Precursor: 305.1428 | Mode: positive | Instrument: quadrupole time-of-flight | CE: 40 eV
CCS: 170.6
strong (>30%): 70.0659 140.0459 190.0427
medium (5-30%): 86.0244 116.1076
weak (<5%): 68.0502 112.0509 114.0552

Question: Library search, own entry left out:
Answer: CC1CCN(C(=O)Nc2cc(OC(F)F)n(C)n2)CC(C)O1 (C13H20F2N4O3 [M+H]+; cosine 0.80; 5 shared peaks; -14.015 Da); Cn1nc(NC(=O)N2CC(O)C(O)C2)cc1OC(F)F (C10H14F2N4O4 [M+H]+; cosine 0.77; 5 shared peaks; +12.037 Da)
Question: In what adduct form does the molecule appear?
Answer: [M+H]+
Question: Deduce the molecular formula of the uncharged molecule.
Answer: C12H18F2N4O3
Question: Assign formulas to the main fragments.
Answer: 190.0427 C6H6F2N3O2+; 140.0459 C5H6N3O2+; 116.1076 C6H14NO+; 114.0552 C5H8NO2+; 70.0659 C4H8N+
Question: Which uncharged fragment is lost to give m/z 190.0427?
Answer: C6H13NO
Question: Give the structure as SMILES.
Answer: O(c1cc(NC(=O)N2CCC(OCC)C2)nn1C)C(F)F
